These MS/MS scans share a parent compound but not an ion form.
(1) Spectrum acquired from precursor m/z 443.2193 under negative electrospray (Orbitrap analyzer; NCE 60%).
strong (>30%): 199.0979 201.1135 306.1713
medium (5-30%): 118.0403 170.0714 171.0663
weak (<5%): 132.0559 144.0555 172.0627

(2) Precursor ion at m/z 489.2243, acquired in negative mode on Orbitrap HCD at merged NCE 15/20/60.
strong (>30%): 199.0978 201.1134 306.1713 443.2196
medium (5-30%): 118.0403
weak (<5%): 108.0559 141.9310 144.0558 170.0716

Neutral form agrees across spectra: 444.2266 from 443.2193 as [M-H]-; 444.2261 from 489.2243 as [M+HCOO]-.
formula	C25H28N6O2
fragments	from the [M+HCOO]- precursor, 118.0403 C6H4N3-
smiles	Cc1noc(C)c1CC(=O)N1CCCC2(C1)Nc1cccnc1N=C2NCc1ccccc1
